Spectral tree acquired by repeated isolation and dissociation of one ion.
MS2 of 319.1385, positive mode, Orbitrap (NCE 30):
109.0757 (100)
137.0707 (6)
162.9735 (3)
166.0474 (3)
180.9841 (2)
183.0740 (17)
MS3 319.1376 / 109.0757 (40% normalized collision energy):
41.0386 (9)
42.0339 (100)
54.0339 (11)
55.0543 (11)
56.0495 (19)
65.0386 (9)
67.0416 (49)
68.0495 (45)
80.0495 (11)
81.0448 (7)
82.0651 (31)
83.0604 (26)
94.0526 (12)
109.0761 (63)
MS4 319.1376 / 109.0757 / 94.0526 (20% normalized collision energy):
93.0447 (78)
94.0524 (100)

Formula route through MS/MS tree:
C13H18F3N4O2+, minus C7H9F3N2O2 gives C6H9N2+, minus CH3 gives C5H6N2+
{"adduct": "[M+H]+", "formula": "C13H17F3N4O2", "smiles": "CC(C(=O)N1CC(C(N)=O)C(C(F)(F)F)C1)c1cnn(C)c1", "name": "rac-(3R,4R)-1-[2-(1-methyl-1H-pyrazol-4-yl)propanoyl]-4-(trifluoromethyl)pyrrolidine-3-carboxamide"}
